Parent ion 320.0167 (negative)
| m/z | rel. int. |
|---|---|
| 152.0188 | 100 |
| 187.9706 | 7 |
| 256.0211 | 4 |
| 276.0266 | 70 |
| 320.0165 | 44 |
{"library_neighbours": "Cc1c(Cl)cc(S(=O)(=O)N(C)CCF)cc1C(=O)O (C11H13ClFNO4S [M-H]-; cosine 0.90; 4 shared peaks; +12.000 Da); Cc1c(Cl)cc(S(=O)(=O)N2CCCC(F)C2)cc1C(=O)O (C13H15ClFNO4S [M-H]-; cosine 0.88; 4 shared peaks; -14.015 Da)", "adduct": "[M-H]-", "neutral_mass": "321.0238", "formula": "C12H13ClFNO4S", "neutral_losses": "CO2 (carbon dioxide) to 276.0266", "smiles": "Cc1c(Cl)cc(C(=O)O)cc1S(=O)(=O)N1CCC(F)C1", "instrument": "Bruker timsTOF Pro 2", "collision_energy": "20 eV", "ccs": "165.7"}
